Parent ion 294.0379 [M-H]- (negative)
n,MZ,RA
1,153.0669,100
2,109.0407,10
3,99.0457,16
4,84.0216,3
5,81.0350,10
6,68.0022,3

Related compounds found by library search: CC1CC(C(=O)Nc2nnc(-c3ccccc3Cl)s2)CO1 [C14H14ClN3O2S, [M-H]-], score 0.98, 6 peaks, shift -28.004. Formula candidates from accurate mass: C12H13N3O2S2 (+0.9 ppm), C20H6FNO (+6.2 ppm), C8H10F5NO5 (-9.3 ppm), C12H5F4N5 (-9.9 ppm); 59 CHNOPSFCl formulas within 10 ppm. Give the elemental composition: C12H13N3O2S2. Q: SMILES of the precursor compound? CC1CC(C(=O)Nc2nc(-c3ccsc3)ns2)CO1. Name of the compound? 5-methyl-N-[3-(thiophen-3-yl)-1,2,4-thiadiazol-5-yl]oxolane-3-carboxamide. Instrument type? Bruker timsTOF Pro 2. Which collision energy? 60 eV. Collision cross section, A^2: 169.2.
